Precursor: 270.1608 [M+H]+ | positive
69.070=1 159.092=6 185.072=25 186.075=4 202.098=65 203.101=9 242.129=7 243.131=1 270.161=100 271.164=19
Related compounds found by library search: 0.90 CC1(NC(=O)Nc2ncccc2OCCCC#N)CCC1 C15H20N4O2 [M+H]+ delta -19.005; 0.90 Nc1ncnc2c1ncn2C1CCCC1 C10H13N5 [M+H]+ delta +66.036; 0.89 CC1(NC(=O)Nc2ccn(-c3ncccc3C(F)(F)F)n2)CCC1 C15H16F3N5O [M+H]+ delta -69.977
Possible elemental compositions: C13H20FN3O2 (-1.6 ppm), C16H19N3O (+2.6 ppm), C14H24NO2P (-3.5 ppm), C10H21F2N3O3 (-5.8 ppm), C11H25FNO3P (-7.7 ppm); 12 CHNOPSFCl formulas within 10 ppm
Elemental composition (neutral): C16H19N3O
Q: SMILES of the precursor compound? Cc1ccn(-c2ccc(C(=O)NC3(C)CCC3)cc2)n1
Instrument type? Bruker timsTOF Pro 2
Collision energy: 20 eV
CCS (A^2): 175.6
